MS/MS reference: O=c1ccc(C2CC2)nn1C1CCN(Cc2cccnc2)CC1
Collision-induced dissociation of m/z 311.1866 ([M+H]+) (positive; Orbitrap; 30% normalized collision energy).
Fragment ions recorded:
+++ > 30 % | 82.065, 175.123
++ 5–30 % | 94.065, 203.118, 311.187
+ ≤ 5 % | 92.049, 137.071
